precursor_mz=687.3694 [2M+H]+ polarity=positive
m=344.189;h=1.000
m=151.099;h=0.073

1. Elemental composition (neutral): C18H22FN5O
2. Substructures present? amide, tertiary amine, benzene ring, aryl fluoride
3. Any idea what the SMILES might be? Cc1nnc2n1CC(C(=O)NC1(Cc3ccc(F)cc3)CC1)N(C)C2
4. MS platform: Bruker timsTOF Pro 2
5. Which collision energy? 20/40/60 eV combined
6. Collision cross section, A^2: 257.3
